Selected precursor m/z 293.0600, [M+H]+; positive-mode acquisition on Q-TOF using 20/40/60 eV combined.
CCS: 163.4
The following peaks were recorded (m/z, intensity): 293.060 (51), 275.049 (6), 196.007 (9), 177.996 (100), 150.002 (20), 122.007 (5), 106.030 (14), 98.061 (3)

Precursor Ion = C13H13N2O4S+
Fragments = 177.996 C8H4NO2S+, 150.002 C7H4NOS+, 106.030 C6H4NO+
Formula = C13H12N2O4S
Rdbe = 9
Smiles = c1occc1-c1nc(C(=O)N2CCC(C(=O)O)C2)cs1
Name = 1-[2-(furan-3-yl)-1,3-thiazole-4-carbonyl]pyrrolidine-3-carboxylic acid
